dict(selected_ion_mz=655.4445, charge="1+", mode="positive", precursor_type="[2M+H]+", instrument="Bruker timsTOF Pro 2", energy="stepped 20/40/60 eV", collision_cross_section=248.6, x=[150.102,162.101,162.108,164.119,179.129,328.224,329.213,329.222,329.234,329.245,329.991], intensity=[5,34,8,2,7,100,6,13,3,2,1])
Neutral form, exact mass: 327.2171
Q: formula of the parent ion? C34H51N14+
Annotation, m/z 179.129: C9H15N4+
Elemental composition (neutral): C17H25N7
Annotated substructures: secondary amine; aniline nitrogen; pyrrolidine; pyrimidine
Which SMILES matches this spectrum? CCc1nc2n(n1)CC(NCc1cnc(N3CCCC3)nc1)CC2
